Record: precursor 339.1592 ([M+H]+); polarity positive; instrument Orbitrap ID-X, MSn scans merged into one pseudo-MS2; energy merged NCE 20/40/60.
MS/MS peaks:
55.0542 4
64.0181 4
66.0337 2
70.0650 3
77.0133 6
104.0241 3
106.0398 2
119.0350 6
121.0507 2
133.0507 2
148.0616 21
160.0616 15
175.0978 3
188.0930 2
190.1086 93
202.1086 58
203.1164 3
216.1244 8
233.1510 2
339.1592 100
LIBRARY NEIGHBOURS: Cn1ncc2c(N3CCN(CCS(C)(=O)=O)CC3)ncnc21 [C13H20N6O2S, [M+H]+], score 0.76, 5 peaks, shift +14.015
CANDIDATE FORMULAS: C13H23F5O4 (+0.8 ppm), C14H22N6O2S (-1.7 ppm), C12H16F2N10 (-2.4 ppm), C18H23FO5 (-3.0 ppm), C14H19F5N4 (-3.1 ppm); 26 CHNOPSFCl formulas within 5 ppm
FORMULA: C14H22N6O2S
FRAGMENTS: 216.1244 C11H14N5+, 202.1086 C10H12N5+, 190.1086 C9H12N5+, 160.0616 C7H6N5+, 148.0616 C6H6N5+, 119.0350 C5H3N4+, 104.0241 C5H2N3+, 55.0542 C4H7+
SMILES: CCCS(=O)(=O)NCCn1ncc2c(N3CCCC3)ncnc21
